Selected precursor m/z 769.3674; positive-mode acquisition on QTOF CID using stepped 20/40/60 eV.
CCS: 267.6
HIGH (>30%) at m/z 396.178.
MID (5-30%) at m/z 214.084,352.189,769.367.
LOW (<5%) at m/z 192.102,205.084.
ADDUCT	[2M+Na]+
FORMULA	C21H27NO5
FRAGMENTS	396.178 C21H27NNaO5+; 352.189 C20H27NNaO3+; 214.084 C11H13NNaO2+; 205.084 C10H14NaO3+
NAME	2-{2-[2-(cyclohex-2-en-1-yl)acetyl]-6,7-dimethoxy-1,2,3,4-tetrahydroisoquinolin-1-yl}acetic acid
SMILES	COc1cc2c(cc1OC)C(CC(=O)O)N(C(=O)CC1C=CCCC1)CC2
